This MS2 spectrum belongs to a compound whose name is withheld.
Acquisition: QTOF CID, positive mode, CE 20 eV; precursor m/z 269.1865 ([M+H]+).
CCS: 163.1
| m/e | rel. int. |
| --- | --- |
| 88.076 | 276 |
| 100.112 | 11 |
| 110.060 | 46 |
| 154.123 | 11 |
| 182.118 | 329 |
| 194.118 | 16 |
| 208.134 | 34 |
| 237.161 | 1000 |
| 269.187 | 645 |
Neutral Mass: 268.1787
Fragments: 237.161 C13H21N2O2+, 208.134 C12H18NO2+, 182.118 C10H16NO2+, 110.060 C6H8NO+, 88.076 C4H10NO+
Formula: C14H24N2O3
Groups: amide; lactam; methoxy; piperidine
Smiles: COCCN1CC(C(=O)N2CCCC(C)C2)CC1=O
